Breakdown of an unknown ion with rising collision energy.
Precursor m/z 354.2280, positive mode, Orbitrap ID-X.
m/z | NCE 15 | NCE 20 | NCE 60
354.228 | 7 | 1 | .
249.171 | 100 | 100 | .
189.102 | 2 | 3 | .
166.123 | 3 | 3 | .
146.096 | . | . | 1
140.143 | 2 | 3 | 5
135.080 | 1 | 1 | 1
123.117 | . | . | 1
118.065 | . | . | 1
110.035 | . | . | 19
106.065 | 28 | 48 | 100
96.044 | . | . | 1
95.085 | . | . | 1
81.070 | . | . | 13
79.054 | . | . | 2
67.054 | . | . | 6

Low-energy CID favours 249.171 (C13H21N4O+), whereas high-energy CID favours 106.065 (C7H8N+).
- Which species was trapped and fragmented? [M+H]+
- Which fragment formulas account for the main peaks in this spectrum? 249.171 C13H21N4O+; 110.035 C4H4N3O+; 106.065 C7H8N+; 81.070 C6H9+
- What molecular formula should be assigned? C20H27N5O
- Inferred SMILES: CC1CCN(C(=O)Nc2ccn(CCc3ccncc3)n2)CC12CCC2
